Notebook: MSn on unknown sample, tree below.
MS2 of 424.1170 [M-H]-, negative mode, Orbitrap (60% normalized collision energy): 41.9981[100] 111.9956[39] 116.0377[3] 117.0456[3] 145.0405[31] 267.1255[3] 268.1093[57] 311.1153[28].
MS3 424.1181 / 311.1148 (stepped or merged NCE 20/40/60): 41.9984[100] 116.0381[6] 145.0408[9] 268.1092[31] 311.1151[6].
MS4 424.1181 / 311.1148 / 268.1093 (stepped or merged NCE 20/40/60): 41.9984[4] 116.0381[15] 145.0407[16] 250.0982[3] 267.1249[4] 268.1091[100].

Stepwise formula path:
C21H19ClN5O3-, minus C5H4ClN gives C16H15N4O3-, minus CHNO gives C15H14N3O2-
{"formula": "C21H20ClN5O3", "smiles": "O=C(NCC1CCCN(C(=O)c2n[nH]c3ccccc3c2=O)C1)c1ccncc1Cl"}
